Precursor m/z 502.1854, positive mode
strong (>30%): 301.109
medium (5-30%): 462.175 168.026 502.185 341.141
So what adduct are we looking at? [M+H]+. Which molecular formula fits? C28H22F3N5O. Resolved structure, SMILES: Cc1ccc(C(=O)Nc2cccc(C(F)(F)F)c2)cc1-c1ccc2c(-c3cnn(C4CC4)c3)n[nH]c2c1. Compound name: FGFR1/DDR2 inhibitor 1. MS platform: Orbitrap ID-X. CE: 45% (normalized).
